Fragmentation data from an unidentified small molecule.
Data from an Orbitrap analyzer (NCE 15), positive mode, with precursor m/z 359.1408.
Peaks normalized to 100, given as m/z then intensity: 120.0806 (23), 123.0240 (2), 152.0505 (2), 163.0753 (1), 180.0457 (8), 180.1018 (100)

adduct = [M+H]+
diagnostic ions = 120.0806 = phenylalanine immonium
formula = C19H19FN2O4
groups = ester, amide, methoxy, benzene ring, aryl fluoride
smiles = COC(=O)C(Cc1ccccc1)NC(=O)CNC(=O)c1ccc(F)cc1
